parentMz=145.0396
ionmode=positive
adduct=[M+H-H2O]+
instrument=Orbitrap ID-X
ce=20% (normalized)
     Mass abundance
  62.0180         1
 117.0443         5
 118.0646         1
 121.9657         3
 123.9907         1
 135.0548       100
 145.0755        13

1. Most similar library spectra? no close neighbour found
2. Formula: C8H6N2O2
3. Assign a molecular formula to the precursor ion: C8H5N2O+
